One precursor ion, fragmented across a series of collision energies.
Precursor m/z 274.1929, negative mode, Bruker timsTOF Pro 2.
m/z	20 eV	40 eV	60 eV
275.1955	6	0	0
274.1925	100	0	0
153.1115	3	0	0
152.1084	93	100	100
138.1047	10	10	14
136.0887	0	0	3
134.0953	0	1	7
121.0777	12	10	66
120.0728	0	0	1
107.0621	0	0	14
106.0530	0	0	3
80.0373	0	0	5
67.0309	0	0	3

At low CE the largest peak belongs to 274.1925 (C16H24N3O-); by high CE, 152.1084 (C9H14NO-) is largest.
So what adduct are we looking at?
[M-H]-
Top-ranked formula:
C16H25N3O
Assigned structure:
CC(C)C(NC(=O)CC1CC2CCC1C2)c1ncc[nH]1
